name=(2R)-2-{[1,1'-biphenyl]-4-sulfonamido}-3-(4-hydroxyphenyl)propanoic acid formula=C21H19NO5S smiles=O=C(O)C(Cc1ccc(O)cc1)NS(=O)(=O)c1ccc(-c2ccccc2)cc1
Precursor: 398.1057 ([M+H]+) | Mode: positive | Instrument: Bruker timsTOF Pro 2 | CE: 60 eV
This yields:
91.055	51
95.049	7
107.048	4
119.050	12
127.056	4
135.069	5
136.077	18
141.071	5
151.055	5
151.058	9
152.062	100
153.070	92
Ion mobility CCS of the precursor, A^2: 191.5
